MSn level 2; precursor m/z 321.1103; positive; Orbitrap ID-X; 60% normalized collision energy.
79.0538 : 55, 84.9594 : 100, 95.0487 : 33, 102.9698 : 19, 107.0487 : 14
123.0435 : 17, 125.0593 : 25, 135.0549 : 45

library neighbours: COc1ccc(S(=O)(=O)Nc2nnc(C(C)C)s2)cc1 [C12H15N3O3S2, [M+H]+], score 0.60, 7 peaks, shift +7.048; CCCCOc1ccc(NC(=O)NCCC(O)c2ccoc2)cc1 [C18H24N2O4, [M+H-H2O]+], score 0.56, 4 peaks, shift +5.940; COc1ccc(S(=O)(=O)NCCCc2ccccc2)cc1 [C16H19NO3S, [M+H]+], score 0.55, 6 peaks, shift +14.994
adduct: [M+NH4]+
formula: C12H17NO6S
precursor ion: C12H21N2O6S+
smiles: Cc1cc(S(=O)(=O)NOCC(=O)O)ccc1OC(C)C
